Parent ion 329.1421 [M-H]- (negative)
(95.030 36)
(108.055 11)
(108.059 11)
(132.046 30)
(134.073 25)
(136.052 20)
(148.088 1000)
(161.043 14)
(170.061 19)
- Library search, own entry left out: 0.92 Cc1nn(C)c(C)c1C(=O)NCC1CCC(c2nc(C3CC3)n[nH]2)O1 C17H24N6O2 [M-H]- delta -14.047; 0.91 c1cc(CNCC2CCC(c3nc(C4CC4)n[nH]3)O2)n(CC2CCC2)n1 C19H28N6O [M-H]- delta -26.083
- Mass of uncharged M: 330.1492
- Empirical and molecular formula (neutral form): C17H19FN4O2
- Enter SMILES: O=C(NCC1CCC(c2nc(C3CC3)n[nH]2)O1)c1ccccc1F
- Known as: N-{[(2R,5S)-5-(3-cyclopropyl-1H-1,2,4-triazol-5-yl)oxolan-2-yl]methyl}-2-fluorobenzamide
- Instrument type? Bruker timsTOF Pro 2
- CE: 40 eV
- Collision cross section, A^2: 189.4
